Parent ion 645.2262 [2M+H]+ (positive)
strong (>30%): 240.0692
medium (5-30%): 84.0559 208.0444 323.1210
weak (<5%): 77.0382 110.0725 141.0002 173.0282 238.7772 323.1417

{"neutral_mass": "322.1100", "formula": "C14H18N4O3S", "precursor_ion": "C28H37N8O6S2+", "diagnostic_ions": "77.0382 = phenyl", "smiles": "COC1CC(c2nncn2C)N(S(=O)(=O)c2ccccc2)C1", "instrument": "Bruker timsTOF Pro 2", "collision_energy": "60 eV", "ccs": "236.1"}
